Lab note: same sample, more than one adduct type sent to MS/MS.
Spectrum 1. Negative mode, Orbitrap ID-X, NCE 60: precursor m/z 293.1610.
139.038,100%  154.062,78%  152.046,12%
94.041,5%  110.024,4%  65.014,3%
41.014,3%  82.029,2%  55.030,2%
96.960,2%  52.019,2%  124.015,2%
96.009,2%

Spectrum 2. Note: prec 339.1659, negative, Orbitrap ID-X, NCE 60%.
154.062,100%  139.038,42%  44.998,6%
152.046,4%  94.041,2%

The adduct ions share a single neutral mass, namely 294.1683 from 293.1610 as [M-H]-; 294.1677 from 339.1659 as [M+HCOO]-.
{"formula": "C14H22N4O3", "fragments": "from the [M+HCOO]- precursor, 154.062 C6H8N3O2-, 152.046 C6H6N3O2-, 139.038 C5H5N3O2-, 44.998 CHO2-", "smiles": "COC(=O)c1cc(NC(=O)NCC2(C(C)C)CC2)n(C)n1"}
